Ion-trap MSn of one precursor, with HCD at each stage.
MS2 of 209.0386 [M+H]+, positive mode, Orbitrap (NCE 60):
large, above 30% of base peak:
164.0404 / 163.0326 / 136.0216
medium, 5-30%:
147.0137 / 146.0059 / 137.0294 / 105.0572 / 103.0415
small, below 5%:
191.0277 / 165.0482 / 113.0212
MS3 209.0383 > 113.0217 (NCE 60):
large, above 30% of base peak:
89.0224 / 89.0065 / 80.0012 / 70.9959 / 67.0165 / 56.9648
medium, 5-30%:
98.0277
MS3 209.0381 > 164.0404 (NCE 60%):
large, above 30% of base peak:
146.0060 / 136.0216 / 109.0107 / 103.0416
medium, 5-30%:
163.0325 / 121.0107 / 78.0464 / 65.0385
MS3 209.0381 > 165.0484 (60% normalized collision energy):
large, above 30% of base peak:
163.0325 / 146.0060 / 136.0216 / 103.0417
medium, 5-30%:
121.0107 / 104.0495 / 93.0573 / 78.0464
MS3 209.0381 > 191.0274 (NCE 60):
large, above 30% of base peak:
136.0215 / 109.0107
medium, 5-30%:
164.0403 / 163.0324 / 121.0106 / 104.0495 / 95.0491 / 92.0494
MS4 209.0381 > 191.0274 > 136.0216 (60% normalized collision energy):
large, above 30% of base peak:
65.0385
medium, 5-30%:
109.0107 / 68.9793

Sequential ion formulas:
C9H9N2O2S+ -(CHO2)-> C8H8N2S+
C9H9N2O2S+ -(CO2)-> C8H9N2S+
C9H9N2O2S+ -(H2O)-> C9H7N2OS+ -(C2HNO)-> C7H6NS+
{"formula": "C9H8N2O2S", "smiles": "c12ccc(CC(=O)O)cc1sc(N)n2"}
